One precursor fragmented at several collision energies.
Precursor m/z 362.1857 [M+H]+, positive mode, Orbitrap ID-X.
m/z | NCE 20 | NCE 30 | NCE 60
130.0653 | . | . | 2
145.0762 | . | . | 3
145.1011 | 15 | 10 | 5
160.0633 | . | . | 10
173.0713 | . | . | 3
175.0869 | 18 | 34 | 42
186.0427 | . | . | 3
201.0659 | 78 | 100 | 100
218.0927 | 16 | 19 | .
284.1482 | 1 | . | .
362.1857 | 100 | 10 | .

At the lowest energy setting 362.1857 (C22H24N3O2+) is the base peak; at the highest, 201.0659 (C11H9N2O2+) is.
1. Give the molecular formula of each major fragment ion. 218.0927 C11H12N3O2+, 201.0659 C11H9N2O2+, 175.0869 C10H11N2O+, 160.0633 C9H8N2O+, 145.1011 C11H13+
2. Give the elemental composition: C22H23N3O2
3. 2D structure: Cn1c(=O)ccc2ccc(NC(=O)NC3(C)CCCc4ccccc43)cc21
